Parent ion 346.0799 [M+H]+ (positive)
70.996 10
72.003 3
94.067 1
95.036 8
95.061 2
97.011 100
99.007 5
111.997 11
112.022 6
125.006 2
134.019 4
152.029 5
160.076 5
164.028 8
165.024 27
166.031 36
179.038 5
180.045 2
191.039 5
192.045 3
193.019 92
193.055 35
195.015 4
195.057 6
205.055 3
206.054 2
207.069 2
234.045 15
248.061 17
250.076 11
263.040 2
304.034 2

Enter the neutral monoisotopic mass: 345.0718. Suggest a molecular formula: C15H15N5OS2. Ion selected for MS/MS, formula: C15H16N5OS2+. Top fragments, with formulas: 250.076 C10H12N5OS+, 248.061 C10H10N5OS+, 234.045 C9H8N5OS+, 193.019 C7H5N4OS+, 166.031 C8H8NOS+, 165.024 C6H5N4S+, 112.022 C5H6NS+, 97.011 C5H5S+. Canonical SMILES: C=CCN(Cc1cccs1)C(=O)c1sc(-c2nnc[nH]2)nc1C. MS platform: Bruker timsTOF Pro 2. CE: 40 eV. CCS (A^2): 178.3.
